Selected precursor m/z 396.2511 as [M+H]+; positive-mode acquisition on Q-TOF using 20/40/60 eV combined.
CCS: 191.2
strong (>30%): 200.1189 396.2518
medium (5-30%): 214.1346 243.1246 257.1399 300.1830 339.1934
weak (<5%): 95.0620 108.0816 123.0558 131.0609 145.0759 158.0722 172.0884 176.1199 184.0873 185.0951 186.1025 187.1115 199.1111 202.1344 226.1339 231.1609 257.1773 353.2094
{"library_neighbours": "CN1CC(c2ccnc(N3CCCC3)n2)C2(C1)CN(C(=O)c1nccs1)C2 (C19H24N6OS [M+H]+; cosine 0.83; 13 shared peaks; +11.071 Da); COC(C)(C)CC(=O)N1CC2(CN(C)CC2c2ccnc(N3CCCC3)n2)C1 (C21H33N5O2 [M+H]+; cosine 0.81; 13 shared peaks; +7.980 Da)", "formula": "C21H29N7O", "smiles": "CN1CC(c2ccnc(N3CCCC3)n2)C2(C1)CN(C(=O)Cc1cncn1C)C2"}
